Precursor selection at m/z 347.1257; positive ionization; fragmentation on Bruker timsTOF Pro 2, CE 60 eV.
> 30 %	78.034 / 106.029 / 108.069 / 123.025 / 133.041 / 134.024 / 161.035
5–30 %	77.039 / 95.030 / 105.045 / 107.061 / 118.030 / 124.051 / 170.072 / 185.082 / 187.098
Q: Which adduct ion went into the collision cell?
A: [M+H]+
Q: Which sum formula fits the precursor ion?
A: C18H15N6O2+
Q: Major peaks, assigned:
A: 187.098 C10H11N4+, 170.072 C10H8N3+, 161.035 C8H5N2O2+, 133.041 C7H5N2O+, 108.069 C6H8N2+, 107.061 C6H7N2+, 105.045 C6H5N2+, 77.039 C6H5+
Q: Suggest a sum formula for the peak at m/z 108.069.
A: C6H8N2+
Q: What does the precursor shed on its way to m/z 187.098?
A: C8H4N2O2
Q: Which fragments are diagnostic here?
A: 77.039 = phenyl
Q: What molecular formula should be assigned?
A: C18H14N6O2
Q: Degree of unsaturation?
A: 15
Q: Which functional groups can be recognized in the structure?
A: amide, aniline nitrogen, benzene ring, furan, pyrazole, pyrimidine
Q: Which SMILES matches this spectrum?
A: O=C(Nc1ccc(Nc2ncccn2)cc1)c1cn[nH]c1-c1ccco1
